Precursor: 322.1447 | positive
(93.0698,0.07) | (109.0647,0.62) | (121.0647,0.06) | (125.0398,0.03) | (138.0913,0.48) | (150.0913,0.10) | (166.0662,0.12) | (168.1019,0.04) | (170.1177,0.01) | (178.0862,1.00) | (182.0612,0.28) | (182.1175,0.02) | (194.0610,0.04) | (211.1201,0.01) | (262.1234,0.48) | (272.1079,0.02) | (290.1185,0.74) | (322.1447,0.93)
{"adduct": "[M+H]+", "formula": "C17H20FNO4", "fragments": "290.1185 C16H17FNO3+, 178.0862 C10H12NO2+, 109.0647 C7H9O+", "rdbe": "8", "smiles": "COC(=O)C1CC12CCN(C(=O)COc1ccc(F)cc1)CC2", "instrument": "Orbitrap ID-X", "collision_energy": "NCE 20%"}
